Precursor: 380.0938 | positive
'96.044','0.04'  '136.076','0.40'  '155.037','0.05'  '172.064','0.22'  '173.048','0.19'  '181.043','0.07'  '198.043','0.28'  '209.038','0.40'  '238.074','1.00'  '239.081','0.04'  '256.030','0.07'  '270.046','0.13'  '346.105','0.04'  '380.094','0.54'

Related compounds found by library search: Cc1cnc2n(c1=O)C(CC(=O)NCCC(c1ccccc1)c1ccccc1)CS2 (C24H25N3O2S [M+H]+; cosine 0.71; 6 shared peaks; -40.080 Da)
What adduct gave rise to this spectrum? [M+H]+
Neutral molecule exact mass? 379.0870
What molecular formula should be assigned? C16H18ClN5O2S
Looking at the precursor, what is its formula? C16H19ClN5O2S+
m/z 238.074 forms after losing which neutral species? C5H6N2OS
What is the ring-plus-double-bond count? 10
Connectivity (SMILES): n1cc(C)c(=O)n2c1SCC2CC(=O)N1CC(Cn2cc(Cl)cn2)C1
Instrument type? Orbitrap ID-X
Collision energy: NCE 30%
